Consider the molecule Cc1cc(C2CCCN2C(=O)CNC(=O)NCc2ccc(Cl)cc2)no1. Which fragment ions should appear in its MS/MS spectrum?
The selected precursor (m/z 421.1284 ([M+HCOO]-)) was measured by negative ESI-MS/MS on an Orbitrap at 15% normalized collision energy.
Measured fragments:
"mass/charge","rel. int.","Ion"
"44.9977","1.00",""
"223.0273","0.16","C10H8ClN2O2-"
"375.1227","0.10","C18H20ClN4O3-"
"421.1280","0.03",""
